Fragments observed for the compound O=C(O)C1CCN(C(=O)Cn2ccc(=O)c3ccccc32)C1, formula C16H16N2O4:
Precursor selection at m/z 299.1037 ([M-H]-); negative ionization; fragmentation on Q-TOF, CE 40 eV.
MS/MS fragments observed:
MAJOR, > 30 % | 114.055 [C5H8NO2-] / 158.061 [C10H8NO-]
MODERATE, 5–30 % | 102.034 / 128.050 [C9H6N-] / 130.065 [C9H8N-] / 144.044 [C9H6NO-] / 157.053 [C10H7NO-] / 184.040 [C11H6NO2-]
MINOR, ≤ 5 % | 131.049
Ion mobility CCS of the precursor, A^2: 180.0
